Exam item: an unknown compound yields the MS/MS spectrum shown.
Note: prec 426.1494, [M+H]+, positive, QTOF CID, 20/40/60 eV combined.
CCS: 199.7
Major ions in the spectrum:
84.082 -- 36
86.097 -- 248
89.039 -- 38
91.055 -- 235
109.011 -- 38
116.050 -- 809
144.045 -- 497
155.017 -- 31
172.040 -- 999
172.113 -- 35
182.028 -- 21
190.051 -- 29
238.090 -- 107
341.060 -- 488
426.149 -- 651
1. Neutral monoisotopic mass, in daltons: 425.1409
2. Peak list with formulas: 341.060 C17H13N2O4S+; 172.040 C10H6NO2+; 144.045 C9H6NO+; 116.050 C8H6N+; 86.097 C5H12N+
3. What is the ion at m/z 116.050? C8H6N+
4. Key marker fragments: 91.055 = benzyl/tropylium, 84.082 = tetrahydropyridinium (piperidine type)
5. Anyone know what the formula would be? C22H23N3O4S
6. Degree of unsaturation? 13
7. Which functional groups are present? amide; phenol; sulfonamide; benzene ring; pyridine; piperidine
8. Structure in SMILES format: O=C(NCc1ccccc1S(=O)(=O)N1CCCCC1)c1cc(O)nc2ccccc12
